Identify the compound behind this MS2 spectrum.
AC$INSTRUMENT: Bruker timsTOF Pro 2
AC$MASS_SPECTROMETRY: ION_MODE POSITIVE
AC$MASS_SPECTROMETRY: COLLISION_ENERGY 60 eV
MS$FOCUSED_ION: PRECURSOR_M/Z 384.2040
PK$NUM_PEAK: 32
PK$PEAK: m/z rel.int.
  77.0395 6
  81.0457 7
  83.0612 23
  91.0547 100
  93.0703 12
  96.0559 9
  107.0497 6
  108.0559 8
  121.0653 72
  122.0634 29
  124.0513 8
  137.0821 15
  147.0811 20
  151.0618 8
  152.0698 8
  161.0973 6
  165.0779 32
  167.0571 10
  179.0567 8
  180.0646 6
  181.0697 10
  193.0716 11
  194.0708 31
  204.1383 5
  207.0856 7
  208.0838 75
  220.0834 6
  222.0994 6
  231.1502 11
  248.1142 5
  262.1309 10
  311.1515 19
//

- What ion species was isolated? [M+H]+
- Which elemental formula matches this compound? C20H25N5O3
- Any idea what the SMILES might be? COc1ccccc1CC1CCN(c2nc3c(c(=O)[nH]c(=O)n3C)n2C)CC1
